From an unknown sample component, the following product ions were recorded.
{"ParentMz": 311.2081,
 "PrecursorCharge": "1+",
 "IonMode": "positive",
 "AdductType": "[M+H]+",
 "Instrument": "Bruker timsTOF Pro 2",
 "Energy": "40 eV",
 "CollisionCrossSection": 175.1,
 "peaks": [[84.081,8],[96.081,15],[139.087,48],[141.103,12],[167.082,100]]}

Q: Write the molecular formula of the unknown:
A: C15H26N4O3
Q: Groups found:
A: amide; tertiary amine; urea; piperidine; pyrrolidine
Q: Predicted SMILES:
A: C(=O)(C1CCCCN1CC(=O)NC(=O)NCC)N1CCCC1
Q: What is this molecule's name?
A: 3-ethyl-1-{2-[2-(pyrrolidine-1-carbonyl)piperidin-1-yl]acetyl}urea
